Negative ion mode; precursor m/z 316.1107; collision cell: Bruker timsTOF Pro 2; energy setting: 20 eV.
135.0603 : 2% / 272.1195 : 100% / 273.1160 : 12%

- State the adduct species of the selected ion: [M-H]-
- Mass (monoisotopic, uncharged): 317.1176
- Formula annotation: C16H16FN3O3
- Compound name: 2-[(5-fluoro-2,3-dihydro-1H-inden-1-yl)formamido]-2-(1-methyl-1H-pyrazol-5-yl)acetic acid
- Can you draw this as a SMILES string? Cn1nccc1C(NC(=O)C1CCc2cc(F)ccc21)C(=O)O
